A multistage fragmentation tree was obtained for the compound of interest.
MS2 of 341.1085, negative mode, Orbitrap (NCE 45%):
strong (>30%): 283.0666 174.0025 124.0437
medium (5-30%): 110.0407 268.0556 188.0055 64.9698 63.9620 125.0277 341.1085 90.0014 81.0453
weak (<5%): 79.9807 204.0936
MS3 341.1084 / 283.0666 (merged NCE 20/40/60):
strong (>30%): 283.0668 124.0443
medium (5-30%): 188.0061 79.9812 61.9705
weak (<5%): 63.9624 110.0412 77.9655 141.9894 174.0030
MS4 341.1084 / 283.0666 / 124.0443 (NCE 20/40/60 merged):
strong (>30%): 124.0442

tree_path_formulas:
C14H18FN4O3S-, minus C3H6O gives C11H12FN4O2S-, minus C8H2FN3 gives C3H10NO2S-
In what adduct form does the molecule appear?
[M-H]-
Composition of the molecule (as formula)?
C14H19FN4O3S
2D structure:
CC(CO)NS(=O)(=O)c1cc(F)ccc1NCc1ccn(C)n1
